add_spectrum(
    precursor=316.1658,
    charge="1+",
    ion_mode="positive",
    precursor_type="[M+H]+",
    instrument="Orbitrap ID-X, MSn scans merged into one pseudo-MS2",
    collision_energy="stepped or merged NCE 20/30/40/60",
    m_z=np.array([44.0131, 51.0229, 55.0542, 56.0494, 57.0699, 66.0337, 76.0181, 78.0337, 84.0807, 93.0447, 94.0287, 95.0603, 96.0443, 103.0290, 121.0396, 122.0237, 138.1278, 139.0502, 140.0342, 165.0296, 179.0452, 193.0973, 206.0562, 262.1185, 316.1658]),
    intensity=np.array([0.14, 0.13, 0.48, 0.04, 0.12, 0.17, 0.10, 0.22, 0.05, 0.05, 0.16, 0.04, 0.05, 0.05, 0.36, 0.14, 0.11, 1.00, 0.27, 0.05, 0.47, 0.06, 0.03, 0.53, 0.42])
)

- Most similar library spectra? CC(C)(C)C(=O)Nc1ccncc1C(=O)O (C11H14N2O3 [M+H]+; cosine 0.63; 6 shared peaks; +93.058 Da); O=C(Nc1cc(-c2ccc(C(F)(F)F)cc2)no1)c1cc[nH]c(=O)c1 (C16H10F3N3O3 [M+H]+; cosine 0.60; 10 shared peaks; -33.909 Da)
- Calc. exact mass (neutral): 315.1583
- Which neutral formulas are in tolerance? C9H23ClFN7O2 (-0.2 ppm), C8H23FN7O3P (+0.4 ppm), C17H21N3O3 (+0.7 ppm), C14H22FN3O4 (-2.9 ppm), C14H28ClF2NS (-4.4 ppm); 17 CHNOPSFCl formulas within 5 ppm
- Based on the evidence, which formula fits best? C17H21N3O3
- Interpreted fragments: 262.1185 C13H16N3O3+; 139.0502 C6H7N2O2+; 55.0542 C4H7+
- For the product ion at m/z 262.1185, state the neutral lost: C4H6
- Propose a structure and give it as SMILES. C(C)(C)(C)c1cc(NC(=O)c2ccnc(OCC3CC3)c2)on1
